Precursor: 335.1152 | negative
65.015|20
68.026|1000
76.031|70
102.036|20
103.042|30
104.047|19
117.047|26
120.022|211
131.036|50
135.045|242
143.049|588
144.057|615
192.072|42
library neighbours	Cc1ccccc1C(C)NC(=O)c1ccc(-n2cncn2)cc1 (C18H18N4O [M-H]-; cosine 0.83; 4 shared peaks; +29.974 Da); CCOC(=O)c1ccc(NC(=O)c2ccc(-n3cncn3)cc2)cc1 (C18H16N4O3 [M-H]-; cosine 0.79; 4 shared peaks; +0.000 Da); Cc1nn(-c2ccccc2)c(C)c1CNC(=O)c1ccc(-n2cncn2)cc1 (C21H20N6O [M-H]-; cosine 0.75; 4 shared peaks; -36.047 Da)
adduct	[M-H]-
formula	C18H16N4O3
precursor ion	C18H15N4O3-
fragments	144.057 C8H6N3-, 135.045 C8H7O2-, 76.031 C6H4-, 68.026 C2H2N3-
smiles	COC(=O)c1ccc(CNC(=O)c2ccc(-n3cncn3)cc2)cc1
instrument	Bruker timsTOF Pro 2
collision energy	60 eV
ccs	189.9
